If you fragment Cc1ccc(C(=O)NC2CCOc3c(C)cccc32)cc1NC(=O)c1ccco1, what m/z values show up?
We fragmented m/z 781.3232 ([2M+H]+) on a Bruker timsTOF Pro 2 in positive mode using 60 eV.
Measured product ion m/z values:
119.086 / 6 = C9H11+
147.081 / 100 = C10H11O+
228.066 / 59 = C13H10NO3+
245.093 / 17 = C13H13N2O3+
